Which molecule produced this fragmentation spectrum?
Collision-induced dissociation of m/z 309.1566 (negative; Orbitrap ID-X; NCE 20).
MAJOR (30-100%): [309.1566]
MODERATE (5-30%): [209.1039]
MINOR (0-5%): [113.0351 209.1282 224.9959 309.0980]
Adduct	[M-H]-
Formula	C14H22N4O4
Groups	ester, amide, pyrrolidine
Smiles	O(CC)C(=O)c1n[nH]nc1C1CCCN1C(=O)COCCC
